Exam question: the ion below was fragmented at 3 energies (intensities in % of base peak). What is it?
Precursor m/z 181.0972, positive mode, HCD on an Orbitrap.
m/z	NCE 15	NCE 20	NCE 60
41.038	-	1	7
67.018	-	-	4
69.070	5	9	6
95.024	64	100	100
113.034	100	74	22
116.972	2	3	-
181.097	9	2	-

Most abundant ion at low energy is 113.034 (C4H5N2O2+); at high energy it is 95.024 (C4H3N2O+).
Adduct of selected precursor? [M+H]+. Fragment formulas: 113.034 C4H5N2O2+; 95.024 C4H3N2O+. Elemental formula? C9H12N2O2. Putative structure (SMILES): C1CCCC1n1nccc1C(=O)O.
